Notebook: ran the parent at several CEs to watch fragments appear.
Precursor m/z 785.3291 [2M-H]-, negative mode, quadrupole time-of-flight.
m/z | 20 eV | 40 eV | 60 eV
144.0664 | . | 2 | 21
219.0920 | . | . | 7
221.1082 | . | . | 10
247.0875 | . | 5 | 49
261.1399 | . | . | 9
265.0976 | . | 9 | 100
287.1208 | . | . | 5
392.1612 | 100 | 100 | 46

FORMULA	C22H23N3O4
SMILES	O=C(O)CC1CN(C(=O)CCc2nc3ccccc3n2-c2ccccc2)CCO1
